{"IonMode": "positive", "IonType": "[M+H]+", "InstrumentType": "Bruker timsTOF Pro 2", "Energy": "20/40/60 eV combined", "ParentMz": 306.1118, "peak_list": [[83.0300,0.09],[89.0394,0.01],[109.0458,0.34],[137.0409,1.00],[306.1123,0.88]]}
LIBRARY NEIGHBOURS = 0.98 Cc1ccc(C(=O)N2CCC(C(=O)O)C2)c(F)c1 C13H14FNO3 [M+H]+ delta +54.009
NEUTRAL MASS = 305.1039
FORMULA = C14H15F4NO2
PRECURSOR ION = C14H16F4NO2+
RDBE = 6
SMILES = Cc1ccc(F)c(C(=O)N2CCC(O)(C(F)(F)F)CC2)c1
